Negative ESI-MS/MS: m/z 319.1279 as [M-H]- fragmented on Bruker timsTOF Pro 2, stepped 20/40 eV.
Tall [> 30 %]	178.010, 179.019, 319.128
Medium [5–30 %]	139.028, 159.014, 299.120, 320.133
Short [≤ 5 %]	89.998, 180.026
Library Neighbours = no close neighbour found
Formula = C14H19F3N2O3
Fragments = 299.120 C14H17F2N2O3-, 159.014 C6H3F2NO2-, 89.998 C5NO-
Rdbe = 5
Groups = imide, tertiary amine, morpholine, trifluoromethyl
Smiles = CC1CN(C2CC(=O)N(CC(F)(F)F)C2=O)CC(C2CC2)O1
